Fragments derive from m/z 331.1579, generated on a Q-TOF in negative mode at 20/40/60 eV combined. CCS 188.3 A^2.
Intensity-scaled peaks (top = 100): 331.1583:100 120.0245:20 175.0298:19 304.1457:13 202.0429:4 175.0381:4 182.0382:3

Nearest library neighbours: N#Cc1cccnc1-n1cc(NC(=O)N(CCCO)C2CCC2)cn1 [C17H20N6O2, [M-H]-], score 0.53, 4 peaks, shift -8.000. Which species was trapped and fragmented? [M-H]-. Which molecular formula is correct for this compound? C17H21FN4O2. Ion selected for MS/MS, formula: C17H20FN4O2-. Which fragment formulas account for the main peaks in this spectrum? 304.1457 C16H19FN3O2-; 202.0429 C10H5FN3O-. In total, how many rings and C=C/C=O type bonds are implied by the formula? 9. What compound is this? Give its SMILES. CCOCC1CCN(C(=O)Nc2cnn(-c3ccccc3F)c2)C1.
